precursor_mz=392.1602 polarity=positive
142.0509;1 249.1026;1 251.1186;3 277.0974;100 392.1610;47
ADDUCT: [M+H]+
NEUTRAL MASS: 391.1532
FORMULA: C22H21N3O4
GROUPS: carboxylic acid; amide; methoxy; benzene ring; pyrrolidine; pyrazole
SMILES: COc1ccccc1-c1nn(-c2ccccc2)cc1C(=O)N1CCC(C(=O)O)C1
INSTRUMENT: Bruker timsTOF Pro 2
COLLISION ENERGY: 20 eV
CCS: 198.8
